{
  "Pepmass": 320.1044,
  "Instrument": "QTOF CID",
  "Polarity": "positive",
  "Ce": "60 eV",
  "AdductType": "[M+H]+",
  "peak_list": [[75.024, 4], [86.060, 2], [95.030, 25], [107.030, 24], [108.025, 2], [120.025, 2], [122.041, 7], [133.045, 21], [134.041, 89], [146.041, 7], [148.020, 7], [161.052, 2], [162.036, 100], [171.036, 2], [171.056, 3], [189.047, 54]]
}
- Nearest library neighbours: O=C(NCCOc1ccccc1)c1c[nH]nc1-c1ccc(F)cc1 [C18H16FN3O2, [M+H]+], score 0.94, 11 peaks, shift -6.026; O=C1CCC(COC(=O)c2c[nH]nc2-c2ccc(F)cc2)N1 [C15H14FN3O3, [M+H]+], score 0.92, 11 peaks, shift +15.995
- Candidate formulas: C15H14FN3O4 (+0.9 ppm), C8H20ClFN5O3P (-1.6 ppm), C15H14F5NO (-7.6 ppm), C13H13F4N3O2 (+8.6 ppm); 62 CHNOPSFCl formulas within 10 ppm
- Write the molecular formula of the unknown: C15H14FN3O4
- How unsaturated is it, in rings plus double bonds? 10
- Assigned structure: O=C(O)C1CN(C(=O)c2c[nH]nc2-c2ccc(F)cc2)CCO1
